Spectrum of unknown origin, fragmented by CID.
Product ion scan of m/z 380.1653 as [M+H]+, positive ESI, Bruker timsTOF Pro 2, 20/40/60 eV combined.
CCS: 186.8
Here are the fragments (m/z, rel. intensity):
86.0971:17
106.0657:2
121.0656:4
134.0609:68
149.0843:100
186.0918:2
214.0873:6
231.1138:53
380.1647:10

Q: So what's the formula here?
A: C18H25N3O4S
Q: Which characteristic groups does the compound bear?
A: methoxy, tertiary amine, sulfonamide, benzene ring, piperidine
Q: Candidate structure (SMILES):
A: COc1ccc(C(CNS(=O)(=O)Cc2ccon2)N2CCCCC2)cc1
